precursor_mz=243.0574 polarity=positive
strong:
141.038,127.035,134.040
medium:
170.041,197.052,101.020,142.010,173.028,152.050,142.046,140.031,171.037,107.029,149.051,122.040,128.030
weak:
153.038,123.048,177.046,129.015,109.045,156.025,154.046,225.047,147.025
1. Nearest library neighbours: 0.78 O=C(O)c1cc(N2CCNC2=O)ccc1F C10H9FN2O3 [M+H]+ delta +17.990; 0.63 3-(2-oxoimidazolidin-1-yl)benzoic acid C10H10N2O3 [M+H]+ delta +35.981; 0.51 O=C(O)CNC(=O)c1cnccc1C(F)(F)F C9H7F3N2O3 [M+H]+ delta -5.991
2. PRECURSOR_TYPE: [M+H]+
3. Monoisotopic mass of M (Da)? 242.0503
4. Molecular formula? C10H8F2N2O3
5. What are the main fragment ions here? 170.041 C8H6F2NO+, 141.038 C7H5F2N+, 134.040 C8H5FN+
6. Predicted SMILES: O=C(O)c1cc(N2CCNC2=O)c(F)cc1F
7. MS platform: Orbitrap ID-X
8. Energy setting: NCE 60
